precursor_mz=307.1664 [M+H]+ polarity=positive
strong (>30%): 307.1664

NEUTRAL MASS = 306.1593
CANDIDATE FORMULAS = C9H19F5N6 (0.0 ppm), C17H18N6 (-0.6 ppm), C15H27ClO4 (-2.2 ppm), C14H24F2N2OS (+4.5 ppm); 12 CHNOPSFCl formulas within 5 ppm
FORMULA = C17H18N6
INSTRUMENT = Orbitrap ID-X
COLLISION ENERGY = NCE 20
